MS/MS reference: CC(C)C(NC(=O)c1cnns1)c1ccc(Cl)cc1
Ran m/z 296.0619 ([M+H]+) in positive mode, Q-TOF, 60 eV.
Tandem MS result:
m/e:
77.0391,87.0013,89.0393,99.0005,103.0546,125.0162,139.0332
Rel. Int.:
21,999,116,65,30,600,20
ann:
C6H5+,C2H3N2S+,C7H5+,-,-,-,-
